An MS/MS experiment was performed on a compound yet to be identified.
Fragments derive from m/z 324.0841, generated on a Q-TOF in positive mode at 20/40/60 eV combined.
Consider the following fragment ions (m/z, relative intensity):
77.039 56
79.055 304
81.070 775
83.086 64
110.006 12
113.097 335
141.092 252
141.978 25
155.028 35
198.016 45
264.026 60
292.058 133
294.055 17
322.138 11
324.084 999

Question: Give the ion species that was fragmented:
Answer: [M+H]+
Question: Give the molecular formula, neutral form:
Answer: C14H17N3O2S2
Question: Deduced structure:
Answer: n1c(-c2ccsc2)nsc1NC(=O)C1(CCOC)CCC1
